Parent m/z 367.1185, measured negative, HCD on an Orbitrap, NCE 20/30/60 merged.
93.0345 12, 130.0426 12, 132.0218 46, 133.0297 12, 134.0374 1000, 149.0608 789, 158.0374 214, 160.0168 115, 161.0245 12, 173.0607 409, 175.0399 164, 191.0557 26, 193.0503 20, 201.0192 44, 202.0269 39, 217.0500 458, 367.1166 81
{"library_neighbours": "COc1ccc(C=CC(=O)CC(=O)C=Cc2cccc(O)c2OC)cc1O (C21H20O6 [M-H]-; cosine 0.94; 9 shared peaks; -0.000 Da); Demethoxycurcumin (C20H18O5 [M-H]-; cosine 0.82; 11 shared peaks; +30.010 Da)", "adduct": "[M-H]-", "formula": "C21H20O6", "fragments": "217.0500 C12H9O4-; 173.0607 C11H9O2-; 158.0374 C10H6O2-; 149.0608 C9H9O2-; 134.0374 C8H6O2-"}
